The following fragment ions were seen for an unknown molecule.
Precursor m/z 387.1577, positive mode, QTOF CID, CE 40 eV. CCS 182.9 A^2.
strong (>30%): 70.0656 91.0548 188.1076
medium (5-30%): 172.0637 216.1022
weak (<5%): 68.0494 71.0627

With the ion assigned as [M+H]+, the free molecule has mass 387.1577 - 1.0073 = 386.1504.
Of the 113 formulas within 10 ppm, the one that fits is C20H23ClN4O2 (-1.4 ppm, RDBE 11).
Explained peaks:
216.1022 C13H14NO2+, loss of C7H10ClN3
188.1076 C12H14NO+, loss of C8H10ClN3O
172.0637 C7H11ClN3+, loss of C13H13NO2
91.0548 C7H7+, loss of C13H17ClN4O2; benzyl/tropylium
70.0656 C4H8N+, loss of C16H16ClN3O2; pyrrolinium (proline/pyrrolidine immonium)
Substructure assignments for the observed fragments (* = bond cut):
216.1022 *C(=O)C1CCCN1C(=O)Cc1ccccc1
188.1076 *C1CCCN1C(=O)Cc1ccccc1
172.0637 *N1CCC(n2cc(Cl)cn2)C1
91.0548 *Cc1ccccc1
Taken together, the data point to C1CCN(C(=O)Cc2ccccc2)C1C(=O)N1CCC(n2cc(Cl)cn2)C1 (C20H23ClN4O2).
